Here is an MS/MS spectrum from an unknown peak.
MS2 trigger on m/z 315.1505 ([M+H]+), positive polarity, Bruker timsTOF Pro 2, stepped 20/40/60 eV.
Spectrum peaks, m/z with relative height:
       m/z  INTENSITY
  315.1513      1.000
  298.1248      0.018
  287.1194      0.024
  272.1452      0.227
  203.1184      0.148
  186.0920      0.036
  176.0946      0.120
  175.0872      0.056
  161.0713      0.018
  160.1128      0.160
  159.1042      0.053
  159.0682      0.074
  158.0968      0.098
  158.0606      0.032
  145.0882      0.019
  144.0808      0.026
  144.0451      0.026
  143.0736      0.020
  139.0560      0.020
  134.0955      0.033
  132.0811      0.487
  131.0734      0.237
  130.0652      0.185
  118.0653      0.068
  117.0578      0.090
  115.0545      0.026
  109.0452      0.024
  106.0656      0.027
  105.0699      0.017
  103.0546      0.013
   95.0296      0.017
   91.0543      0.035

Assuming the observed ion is [M+H]+, M is 315.1505 - 1.0073 = 314.1432 Da.
For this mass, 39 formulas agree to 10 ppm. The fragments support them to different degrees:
C18H19FN2O2 +0.5 ppm, 95%
C21H18N2O +4.2 ppm, 82%
C11H16F2N8O +5.4 ppm, 87%
Fragment-based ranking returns C18H19FN2O2; error = +0.5 ppm, RDBE = 10.
Working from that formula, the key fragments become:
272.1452 C17H19FNO+, loss of isocyanic acid (CHNO)
203.1184 C12H15N2O+, loss of C6H5FO
132.0811 C9H10N+, loss of C9H10FNO2
131.0734 C9H9N+, loss of C9H11FNO2
130.0652 C9H8N+, loss of C9H12FNO2
Formula C18H19FN2O2 - structure NC(=O)c1cccc2c1CCCN2CCOc1ccc(F)cc1.
